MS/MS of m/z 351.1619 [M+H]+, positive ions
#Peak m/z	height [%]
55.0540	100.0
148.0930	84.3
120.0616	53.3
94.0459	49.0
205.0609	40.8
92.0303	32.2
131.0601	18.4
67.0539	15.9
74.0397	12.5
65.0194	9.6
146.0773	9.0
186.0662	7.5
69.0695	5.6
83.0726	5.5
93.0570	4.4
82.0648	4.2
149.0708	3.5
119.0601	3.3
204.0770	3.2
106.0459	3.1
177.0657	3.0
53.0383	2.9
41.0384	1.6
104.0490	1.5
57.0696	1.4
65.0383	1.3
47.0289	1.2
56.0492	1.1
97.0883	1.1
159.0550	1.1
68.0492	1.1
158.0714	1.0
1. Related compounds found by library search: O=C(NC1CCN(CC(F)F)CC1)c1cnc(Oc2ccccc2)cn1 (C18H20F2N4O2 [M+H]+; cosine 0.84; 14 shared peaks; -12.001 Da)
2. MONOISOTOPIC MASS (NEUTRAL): 350.1554
3. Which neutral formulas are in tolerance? C13H27N4O3PS (+1.4 ppm), C13H25F3O7 (-1.8 ppm), C17H20F2N4O2 (-2.3 ppm); 33 CHNOPSFCl formulas within 5 ppm
4. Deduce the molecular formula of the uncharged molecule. C17H20F2N4O2
5. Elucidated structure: Cc1cc(-c2nc(C(=O)NC3CCN(CC(F)F)CC3)co2)ccn1
6. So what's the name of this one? N-[1-(2,2-difluoroethyl)piperidin-4-yl]-2-(2-methylpyridin-4-yl)-1,3-oxazole-4-carboxamide
7. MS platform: Orbitrap ID-X
8. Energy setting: 60% (normalized)
